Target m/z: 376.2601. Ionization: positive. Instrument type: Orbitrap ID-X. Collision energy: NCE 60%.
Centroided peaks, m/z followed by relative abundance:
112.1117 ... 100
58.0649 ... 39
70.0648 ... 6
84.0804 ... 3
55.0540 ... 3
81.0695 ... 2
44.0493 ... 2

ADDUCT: [M+H]+
NEUTRAL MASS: 375.2522
PRECURSOR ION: C21H34N3O3+
FRAGMENTS: 112.1117 C7H14N+; 70.0648 C4H8N+; 58.0649 C3H8N+
DIAGNOSTIC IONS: 84.0804 = tetrahydropyridinium (piperidine type)
FORMULA: C21H33N3O3
RDBE: 7
GROUPS: amide; methoxy; tertiary amine; benzene ring; piperidine; piperazine
SMILES: COc1ccc(OC)c(CC(=O)N2CCN(CC3CCCCN3C)CC2)c1
